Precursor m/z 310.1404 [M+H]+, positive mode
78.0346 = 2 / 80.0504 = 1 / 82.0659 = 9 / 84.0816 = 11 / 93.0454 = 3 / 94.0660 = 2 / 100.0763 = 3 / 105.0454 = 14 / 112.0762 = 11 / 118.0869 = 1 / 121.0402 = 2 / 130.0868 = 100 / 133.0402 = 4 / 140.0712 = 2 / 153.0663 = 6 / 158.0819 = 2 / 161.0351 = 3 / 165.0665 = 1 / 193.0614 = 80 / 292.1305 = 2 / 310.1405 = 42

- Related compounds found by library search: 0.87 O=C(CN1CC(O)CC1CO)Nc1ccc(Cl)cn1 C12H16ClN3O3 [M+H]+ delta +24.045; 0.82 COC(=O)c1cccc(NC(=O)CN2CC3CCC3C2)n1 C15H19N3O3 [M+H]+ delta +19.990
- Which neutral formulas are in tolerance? C20H17F2N (+0.7 ppm), C7H16F5N7O (-1.7 ppm), C14H19N3O5 (+2.1 ppm), C17H18F3NO (-3.0 ppm); 29 CHNOPSFCl formulas within 10 ppm
- Anyone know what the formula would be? C14H19N3O5
- Identify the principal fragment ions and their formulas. 193.0614 C9H9N2O3+, 130.0868 C6H12NO2+, 112.0762 C6H10NO+, 105.0454 C6H5N2+, 84.0816 C5H10N+
- Name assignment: methyl 6-{2-[(3R,5S)-3,5-dihydroxypiperidin-1-yl]acetamido}pyridine-2-carboxylate
- Molecular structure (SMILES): N(C(=O)CN1CC(O)CC(O)C1)c1cccc(C(=O)OC)n1
- Instrument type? Bruker timsTOF Pro 2
- Collision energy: stepped 20/40/60 eV
- CCS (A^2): 169.4
